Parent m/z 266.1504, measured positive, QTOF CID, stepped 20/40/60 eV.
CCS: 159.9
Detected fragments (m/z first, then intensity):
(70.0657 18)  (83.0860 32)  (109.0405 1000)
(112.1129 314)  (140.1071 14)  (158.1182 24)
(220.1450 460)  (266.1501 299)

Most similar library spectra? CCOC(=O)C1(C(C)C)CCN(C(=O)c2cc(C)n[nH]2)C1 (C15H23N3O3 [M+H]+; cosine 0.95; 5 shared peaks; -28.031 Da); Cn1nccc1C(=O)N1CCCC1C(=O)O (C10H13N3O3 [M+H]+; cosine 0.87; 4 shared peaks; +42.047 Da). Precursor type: [M+H]+. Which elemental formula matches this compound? C13H19N3O3. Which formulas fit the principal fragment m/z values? 220.1450 C12H18N3O+; 112.1129 C7H14N+; 109.0405 C5H5N2O+; 83.0860 C6H11+. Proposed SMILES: N1(C(=O)c2cc(C)[nH]n2)CCC(C(=O)O)(C(C)C)C1.
